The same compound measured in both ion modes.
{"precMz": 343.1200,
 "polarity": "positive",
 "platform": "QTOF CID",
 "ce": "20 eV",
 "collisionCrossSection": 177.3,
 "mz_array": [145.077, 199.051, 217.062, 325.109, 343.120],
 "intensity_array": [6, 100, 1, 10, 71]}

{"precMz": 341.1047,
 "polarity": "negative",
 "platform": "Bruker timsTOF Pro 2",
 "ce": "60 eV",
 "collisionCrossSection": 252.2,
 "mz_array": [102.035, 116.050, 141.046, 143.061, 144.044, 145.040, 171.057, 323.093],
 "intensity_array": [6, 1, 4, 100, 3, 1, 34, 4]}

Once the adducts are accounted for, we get 342.1127 from 343.1200 as [M+H]+, 342.1120 from 341.1047 as [M-H]-.
{"formula": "C20H14N4O2", "fragments": "from the [M-H]- precursor, 323.093 C20H11N4O-; 171.057 C10H7N2O-; 143.061 C9H7N2-; 141.046 C9H5N2-", "smiles": "[nH]1c(-c2ccccn2)ccc(C(=O)Nc2cccc3cccnc23)c1=O"}
